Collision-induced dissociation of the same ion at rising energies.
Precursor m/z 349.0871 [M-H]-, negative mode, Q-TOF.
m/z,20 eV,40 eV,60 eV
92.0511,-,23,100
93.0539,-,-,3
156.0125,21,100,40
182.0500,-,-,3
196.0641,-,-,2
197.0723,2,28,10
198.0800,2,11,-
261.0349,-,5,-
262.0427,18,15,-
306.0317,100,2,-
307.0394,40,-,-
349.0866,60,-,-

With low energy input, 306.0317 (C13H10N2O5S-) is the prominent product ion; with high energy input, 92.0511 (C6H6N-) is.
{"fragments": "307.0394 C13H11N2O5S-; 306.0317 C13H10N2O5S-; 262.0427 C12H10N2O3S-; 156.0125 C6H6NO2S-; 92.0511 C6H6N-", "formula": "C16H18N2O5S", "smiles": "Cc1ccc(S(=O)(=O)Nc2cccc(C(=O)O)c2OC(C)C)cn1"}
